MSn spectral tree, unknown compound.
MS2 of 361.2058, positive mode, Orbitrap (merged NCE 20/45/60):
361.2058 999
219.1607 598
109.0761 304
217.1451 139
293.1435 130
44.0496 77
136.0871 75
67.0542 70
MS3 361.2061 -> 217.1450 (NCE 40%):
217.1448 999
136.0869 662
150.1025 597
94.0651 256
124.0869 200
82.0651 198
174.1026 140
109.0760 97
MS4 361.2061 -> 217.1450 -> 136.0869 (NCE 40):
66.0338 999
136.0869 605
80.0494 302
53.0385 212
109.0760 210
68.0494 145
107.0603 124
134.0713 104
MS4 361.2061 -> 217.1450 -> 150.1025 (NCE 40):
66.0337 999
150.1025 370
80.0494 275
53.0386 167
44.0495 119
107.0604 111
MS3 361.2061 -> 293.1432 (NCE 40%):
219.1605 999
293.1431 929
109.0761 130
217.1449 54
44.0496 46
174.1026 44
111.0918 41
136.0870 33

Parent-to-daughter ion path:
C19H29N4OS+ -(C7H12OS)-> C12H17N4+ -(C5H7N)-> C7H10N3+
C19H29N4OS+ -(C7H12OS)-> C12H17N4+ -(C4H5N)-> C8H12N3+
C19H29N4OS+ -(C5H8)-> C14H21N4OS+
Note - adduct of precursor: [M+H]+. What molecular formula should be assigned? C19H28N4OS. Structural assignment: Cc1ncnc(N2CC3CN(C(=O)CSC4CCCC4)CC3C2)c1C.
